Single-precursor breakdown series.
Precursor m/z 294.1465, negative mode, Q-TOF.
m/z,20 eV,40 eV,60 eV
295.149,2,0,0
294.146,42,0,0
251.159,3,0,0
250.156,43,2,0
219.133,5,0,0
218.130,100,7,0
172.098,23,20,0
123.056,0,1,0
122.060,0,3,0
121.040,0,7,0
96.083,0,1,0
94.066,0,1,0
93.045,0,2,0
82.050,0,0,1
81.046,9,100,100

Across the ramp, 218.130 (C12H16N3O-) is the base peak at the low end and 81.046 (C4H5N2-) at the high end.
Q: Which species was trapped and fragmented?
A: [M-H]-
Q: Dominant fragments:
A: 250.156 C13H20N3O2-; 218.130 C12H16N3O-; 172.098 C8H14NO3-; 81.046 C4H5N2-
Q: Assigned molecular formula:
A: C14H21N3O4
Q: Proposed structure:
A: COCC1(C(=O)O)CCCN(C(=O)Cn2cc(C)cn2)C1
